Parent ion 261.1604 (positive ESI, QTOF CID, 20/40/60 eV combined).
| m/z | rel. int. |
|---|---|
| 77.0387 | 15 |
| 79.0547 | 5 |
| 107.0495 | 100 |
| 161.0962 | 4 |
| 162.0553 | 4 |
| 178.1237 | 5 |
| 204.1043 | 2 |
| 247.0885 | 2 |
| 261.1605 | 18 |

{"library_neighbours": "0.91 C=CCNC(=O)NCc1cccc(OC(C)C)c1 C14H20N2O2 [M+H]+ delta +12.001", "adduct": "[M+H]+", "neutral_mass": "260.1525", "candidate_formulas": "C12H21FN2O3 (-1.9 ppm), C15H20N2O2 (+2.5 ppm), C14H25ClO2 (-4.6 ppm), C10H21ClN6 (+5.8 ppm), C10H20F4N2O (+7.5 ppm); 8 CHNOPSFCl formulas within 10 ppm", "formula": "C15H20N2O2", "groups": "phenol; urea; benzene ring", "smiles": "c1ccc(CN(CC2CC2)C(=O)NC2CC2)cc1O"}
